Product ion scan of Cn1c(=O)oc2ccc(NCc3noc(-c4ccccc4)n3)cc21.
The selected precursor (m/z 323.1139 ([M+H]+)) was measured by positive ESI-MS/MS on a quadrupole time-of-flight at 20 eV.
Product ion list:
- Big peaks, over 30%: 105.0344, 177.0664, 261.1143, 279.1244
- Mid-size peaks, 5 to 30%: 202.0630, 266.0944, 323.1142
- Small peaks, up to 5%: 321.0989
Ion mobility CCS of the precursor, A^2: 267.4
